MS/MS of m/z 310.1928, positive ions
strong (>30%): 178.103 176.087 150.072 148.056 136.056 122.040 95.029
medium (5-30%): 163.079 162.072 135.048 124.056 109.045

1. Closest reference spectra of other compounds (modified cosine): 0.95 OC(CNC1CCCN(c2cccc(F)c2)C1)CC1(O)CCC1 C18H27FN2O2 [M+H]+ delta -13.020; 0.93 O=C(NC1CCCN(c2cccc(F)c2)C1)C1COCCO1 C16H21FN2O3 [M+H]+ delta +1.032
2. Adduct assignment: [M+H]+
3. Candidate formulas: C16H24FN3O2 (+0.9 ppm), C9H24FN9S (-1.4 ppm), C18H28ClNO (-1.4 ppm), C11H25ClFN7 (+3.6 ppm), C16H27N3OS (-6.3 ppm); 14 CHNOPSFCl formulas within 10 ppm
4. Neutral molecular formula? C16H24FN3O2
5. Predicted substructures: alcohol; aniline nitrogen; urea; benzene ring; piperidine; aryl fluoride
6. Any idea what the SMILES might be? CCC(CO)NC(=O)NC1CCCN(c2cccc(F)c2)C1
7. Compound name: 1-[1-(3-fluorophenyl)piperidin-3-yl]-3-[(2S)-1-hydroxybutan-2-yl]urea
8. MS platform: Bruker timsTOF Pro 2
9. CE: 60 eV
10. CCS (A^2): 174.2
